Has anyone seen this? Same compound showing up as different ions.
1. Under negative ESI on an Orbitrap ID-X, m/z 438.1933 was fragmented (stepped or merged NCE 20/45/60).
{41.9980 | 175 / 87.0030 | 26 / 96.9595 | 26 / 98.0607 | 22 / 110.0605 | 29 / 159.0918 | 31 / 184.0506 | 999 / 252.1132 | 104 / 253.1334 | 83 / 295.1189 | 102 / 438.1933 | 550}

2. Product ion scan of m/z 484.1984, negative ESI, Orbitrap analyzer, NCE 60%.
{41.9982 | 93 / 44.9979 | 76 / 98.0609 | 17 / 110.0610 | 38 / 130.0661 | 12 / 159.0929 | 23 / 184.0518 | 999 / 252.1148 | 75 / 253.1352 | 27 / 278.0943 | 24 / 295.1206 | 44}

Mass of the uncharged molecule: 439.2006 from 438.1933 as [M-H]-; 439.2002 from 484.1984 as [M+HCOO]-.
1. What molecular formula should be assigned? C26H25N5O2
2. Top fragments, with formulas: from the [M+HCOO]- precursor, 295.1206 C16H15N4O2-; 252.1148 C15H14N3O-; 184.0518 C10H6N3O-; 110.0610 C6H8NO-; 41.9982 CNO-
3. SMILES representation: N1(c2ncnc3c2oc2ccccc23)CCC(C(=O)NCCc2c[nH]c3ccccc23)CC1
